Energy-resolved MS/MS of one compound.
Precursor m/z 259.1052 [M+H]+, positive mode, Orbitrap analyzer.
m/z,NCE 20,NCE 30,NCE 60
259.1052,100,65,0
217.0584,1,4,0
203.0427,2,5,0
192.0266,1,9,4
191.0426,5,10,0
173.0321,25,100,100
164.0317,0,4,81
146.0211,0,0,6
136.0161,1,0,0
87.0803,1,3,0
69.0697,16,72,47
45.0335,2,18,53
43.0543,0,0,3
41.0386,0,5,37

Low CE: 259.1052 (C12H14F3N2O+) most intense. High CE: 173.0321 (C7H4F3N2+) most intense.
Fragment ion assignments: 173.0321 C7H4F3N2+; 69.0697 C5H9+; 45.0335 C2H5O+; 41.0386 C3H5+. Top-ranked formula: C12H13F3N2O. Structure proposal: CC(C)C1COC(c2ccc(C(F)(F)F)cn2)=N1.
